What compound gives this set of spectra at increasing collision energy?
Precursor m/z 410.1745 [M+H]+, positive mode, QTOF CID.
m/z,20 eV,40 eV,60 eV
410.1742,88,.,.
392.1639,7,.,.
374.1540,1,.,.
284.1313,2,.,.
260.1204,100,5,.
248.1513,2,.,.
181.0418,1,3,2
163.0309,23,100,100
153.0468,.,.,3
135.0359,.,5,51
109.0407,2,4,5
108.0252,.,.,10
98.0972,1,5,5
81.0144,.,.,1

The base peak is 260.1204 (C14H15FN3O+) when the collision energy is low and 163.0309 (C8H4FN2O+) when it is high.
fragments	260.1204 C14H15FN3O+, 163.0309 C8H4FN2O+, 135.0359 C7H4FN2+
formula	C20H20FN7O2
smiles	Cn1cc(-c2nc(C3CCCCCN3C(=O)c3cc(F)cc4[nH]cnc34)no2)cn1
